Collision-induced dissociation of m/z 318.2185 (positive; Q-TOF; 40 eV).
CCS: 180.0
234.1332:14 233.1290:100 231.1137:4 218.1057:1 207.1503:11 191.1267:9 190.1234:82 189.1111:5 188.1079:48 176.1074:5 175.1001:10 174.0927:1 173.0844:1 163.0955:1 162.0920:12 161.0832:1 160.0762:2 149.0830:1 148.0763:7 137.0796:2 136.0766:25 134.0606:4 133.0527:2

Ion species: [M+H]+
From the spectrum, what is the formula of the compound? C18H27N3O2
Can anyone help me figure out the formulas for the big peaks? 233.1290 C13H17N2O2+, 190.1234 C12H16NO+, 188.1079 C12H14NO+
Structure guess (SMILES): COc1cccc(N2CCC(CNC(=O)NC3CCCC3)C2)c1
